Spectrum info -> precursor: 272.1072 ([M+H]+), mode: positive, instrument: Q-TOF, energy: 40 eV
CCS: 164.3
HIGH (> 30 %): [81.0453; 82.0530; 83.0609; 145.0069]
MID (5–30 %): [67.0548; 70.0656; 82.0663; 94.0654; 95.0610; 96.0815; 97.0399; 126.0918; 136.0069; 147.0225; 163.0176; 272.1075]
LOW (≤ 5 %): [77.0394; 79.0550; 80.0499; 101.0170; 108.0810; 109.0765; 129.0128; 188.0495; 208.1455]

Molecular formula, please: C11H17N3O3S
Inferred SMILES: Cn1nccc1S(=O)(=O)N1CCOC(C2CC2)C1
